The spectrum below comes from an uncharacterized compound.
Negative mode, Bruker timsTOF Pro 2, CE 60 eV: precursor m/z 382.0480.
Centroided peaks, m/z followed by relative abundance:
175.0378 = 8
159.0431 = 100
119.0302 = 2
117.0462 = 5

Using [M-H]-, the arithmetic 382.0480 + 1.0073 gives 383.0553 Da for M.
Candidate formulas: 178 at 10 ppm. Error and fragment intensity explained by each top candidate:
C18H10FN3O6 -0.2 ppm, 100%
C14H6F5N7O -0.3 ppm, 100%
C16H12F3N3O3S +0.3 ppm, 100%
C14H14F5N3S2 +0.9 ppm, 100%
C14H9N9O3S +1.0 ppm, 100%
Equal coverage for C16H12F3N3O3S and C18H10FN3O6 in the MS/MS; the formula we report is C16H12F3N3O3S (+0.3 ppm, RDBE 11).
Explained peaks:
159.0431 C8H6F3-, loss of C8H5N3O3S
117.0462 C7H5N2-, loss of C9H6F3NO3S
Explained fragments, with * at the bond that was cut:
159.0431 *c1ccc(C)c(C(F)(F)F)c1
Spectrum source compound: Cc1ccc(S(=O)(=O)Nc2cc(-c3cccnc3)on2)cc1C(F)(F)F, C16H12F3N3O3S.
